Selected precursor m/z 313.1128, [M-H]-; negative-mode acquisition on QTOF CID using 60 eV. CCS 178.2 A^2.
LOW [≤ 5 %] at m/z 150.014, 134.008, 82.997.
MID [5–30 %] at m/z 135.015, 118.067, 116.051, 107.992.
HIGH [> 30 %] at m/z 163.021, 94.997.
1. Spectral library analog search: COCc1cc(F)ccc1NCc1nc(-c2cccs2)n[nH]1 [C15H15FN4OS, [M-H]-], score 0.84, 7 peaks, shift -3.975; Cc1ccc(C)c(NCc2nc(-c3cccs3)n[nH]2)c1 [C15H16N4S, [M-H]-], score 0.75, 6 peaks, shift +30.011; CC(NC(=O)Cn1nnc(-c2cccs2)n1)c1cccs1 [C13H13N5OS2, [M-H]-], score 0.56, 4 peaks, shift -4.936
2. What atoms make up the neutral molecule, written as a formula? C16H18N4OS
3. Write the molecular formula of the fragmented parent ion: C16H17N4OS-
4. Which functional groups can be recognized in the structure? methoxy; aniline nitrogen; benzene ring; thiophene
5. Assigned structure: C(COC)c1ccccc1NCc1nc(-c2cccs2)n[nH]1
